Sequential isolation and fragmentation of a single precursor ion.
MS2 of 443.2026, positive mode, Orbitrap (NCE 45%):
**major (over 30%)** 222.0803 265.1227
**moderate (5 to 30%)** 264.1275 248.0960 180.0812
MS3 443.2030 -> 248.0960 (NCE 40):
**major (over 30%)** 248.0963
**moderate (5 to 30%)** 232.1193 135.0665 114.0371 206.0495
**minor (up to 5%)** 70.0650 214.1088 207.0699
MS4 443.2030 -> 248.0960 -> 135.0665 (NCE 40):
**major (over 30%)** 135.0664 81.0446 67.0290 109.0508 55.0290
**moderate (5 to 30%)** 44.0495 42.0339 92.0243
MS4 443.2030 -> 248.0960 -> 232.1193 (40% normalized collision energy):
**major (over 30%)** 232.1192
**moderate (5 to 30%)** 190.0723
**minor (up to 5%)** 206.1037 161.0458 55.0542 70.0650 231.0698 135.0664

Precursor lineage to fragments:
C22H28FN6OS+ -(C11H14FNO)-> C11H14N5S+
Q: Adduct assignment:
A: [M+H]+
Q: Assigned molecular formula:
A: C22H27FN6OS
Q: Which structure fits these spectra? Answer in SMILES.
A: C1CCCN1c1nc(SC(C)C)nc2c1cnn2CCNC(=O)Cc1ccc(F)cc1
